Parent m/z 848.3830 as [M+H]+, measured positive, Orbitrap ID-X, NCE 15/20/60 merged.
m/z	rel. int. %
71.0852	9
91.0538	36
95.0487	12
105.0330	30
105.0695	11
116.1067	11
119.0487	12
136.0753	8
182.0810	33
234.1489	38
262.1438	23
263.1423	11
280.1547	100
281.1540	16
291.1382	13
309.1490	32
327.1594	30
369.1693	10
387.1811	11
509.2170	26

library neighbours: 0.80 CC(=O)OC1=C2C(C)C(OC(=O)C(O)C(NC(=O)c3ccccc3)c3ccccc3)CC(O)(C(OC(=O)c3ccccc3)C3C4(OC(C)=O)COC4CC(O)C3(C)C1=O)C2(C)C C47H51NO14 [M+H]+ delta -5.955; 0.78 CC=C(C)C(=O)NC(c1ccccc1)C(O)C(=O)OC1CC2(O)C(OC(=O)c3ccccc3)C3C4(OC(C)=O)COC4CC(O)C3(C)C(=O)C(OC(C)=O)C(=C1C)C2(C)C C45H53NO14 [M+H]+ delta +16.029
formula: C46H57NO14
precursor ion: C46H58NO14+
fragments: 280.1547 C15H22NO4+, 234.1489 C14H20NO2+, 91.0538 C7H7+
class: Prenol lipids
groups: ester, amide, ketone, alcohol, benzene ring
name: Taxol C
smiles: CCCCCC(=O)NC(c1ccccc1)C(O)C(=O)OC1CC2(O)C(OC(=O)c3ccccc3)C3C4(OC(C)=O)COC4CC(O)C3(C)C(=O)C(OC(C)=O)C(=C1C)C2(C)C
main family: Taxaceae
